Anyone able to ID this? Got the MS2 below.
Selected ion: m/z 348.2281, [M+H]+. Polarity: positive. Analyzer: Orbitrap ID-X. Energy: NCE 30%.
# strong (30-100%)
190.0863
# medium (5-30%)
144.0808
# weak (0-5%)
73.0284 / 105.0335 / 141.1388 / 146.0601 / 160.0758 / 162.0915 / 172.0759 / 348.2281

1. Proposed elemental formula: C19H29N3O3
2. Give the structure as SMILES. CC(C)(O)CN1CCN(C(=O)c2ccccc2N2CCOCC2)CC1
